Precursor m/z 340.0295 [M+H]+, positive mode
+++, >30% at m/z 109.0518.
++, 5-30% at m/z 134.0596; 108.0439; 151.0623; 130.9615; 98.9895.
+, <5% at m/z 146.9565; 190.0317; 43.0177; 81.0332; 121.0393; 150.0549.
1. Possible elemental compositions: C9H13F4NO4S2 (0.0 ppm), C15H6FN5O2S (-1.2 ppm), C14H13NO5S2 (-3.8 ppm), C12H13ClF2NO4P (-4.9 ppm); 50 CHNOPSFCl formulas within 5 ppm
2. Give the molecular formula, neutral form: C14H13NO5S2
3. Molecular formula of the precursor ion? C14H14NO5S2+
4. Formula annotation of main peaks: 151.0623 C8H9NO2+, 134.0596 C8H8NO+, 130.9615 C4H3OS2+
5. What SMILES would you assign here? CC(=O)Oc1ccc(N(C(C)=O)S(=O)(=O)c2cccs2)cc1
6. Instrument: Orbitrap ID-X
7. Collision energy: NCE 60
